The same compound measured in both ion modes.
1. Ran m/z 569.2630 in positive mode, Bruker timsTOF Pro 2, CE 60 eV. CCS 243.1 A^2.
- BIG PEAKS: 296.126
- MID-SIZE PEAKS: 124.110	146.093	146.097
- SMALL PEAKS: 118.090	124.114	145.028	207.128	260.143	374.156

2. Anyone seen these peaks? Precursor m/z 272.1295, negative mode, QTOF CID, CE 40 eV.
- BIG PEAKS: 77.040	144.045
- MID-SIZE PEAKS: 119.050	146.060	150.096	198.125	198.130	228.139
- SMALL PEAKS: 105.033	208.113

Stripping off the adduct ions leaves 273.1369 from 569.2630 as [2M+Na]+; 273.1368 from 272.1295 as [M-H]-.
- Elemental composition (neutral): C16H19NO3
- Top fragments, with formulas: from the [M-H]- precursor, 228.139 C15H18NO-, 146.060 C9H8NO-, 144.045 C9H6NO-, 119.050 C8H7O-, 77.040 C6H5-
- Which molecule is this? 1-benzoyl-octahydro-1H-indole-2-carboxylic acid
- What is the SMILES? O=C(O)C1CC2CCCCC2N1C(=O)c1ccccc1
